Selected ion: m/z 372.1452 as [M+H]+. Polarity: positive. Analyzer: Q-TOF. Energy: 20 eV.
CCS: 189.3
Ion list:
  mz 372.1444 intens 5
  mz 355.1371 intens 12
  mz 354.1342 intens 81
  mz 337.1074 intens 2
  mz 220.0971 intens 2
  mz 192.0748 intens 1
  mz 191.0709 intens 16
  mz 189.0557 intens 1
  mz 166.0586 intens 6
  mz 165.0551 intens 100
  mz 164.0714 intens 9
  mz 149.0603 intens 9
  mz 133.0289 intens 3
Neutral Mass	371.1369
Precursor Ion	C20H22NO6+
Fragments	354.1342 C20H20NO5+; 191.0709 C11H11O3+; 165.0551 C9H9O3+; 164.0714 C9H10NO2+; 149.0603 C9H9O2+
Neutral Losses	H2O (water) to 354.1342
Formula	C20H21NO6
Rdbe	11
Groups	carboxylic acid; amide; methoxy; benzene ring
Smiles	COc1ccc(CNC(=O)CCc2ccc3c(c2)OCCO3)cc1C(=O)O
